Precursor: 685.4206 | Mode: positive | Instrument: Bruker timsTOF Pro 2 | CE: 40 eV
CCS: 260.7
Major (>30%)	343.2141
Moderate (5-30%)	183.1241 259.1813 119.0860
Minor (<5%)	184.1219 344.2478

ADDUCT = [2M+H]+
NEUTRAL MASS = 342.2056
FORMULA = C19H26N4O2
PRECURSOR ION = C38H53N8O4+
GROUPS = amide; tertiary amine; benzene ring; piperazine
SMILES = Cc1nc(CN2CCN(C(=O)CC(C)(C)c3ccccc3)CC2)no1
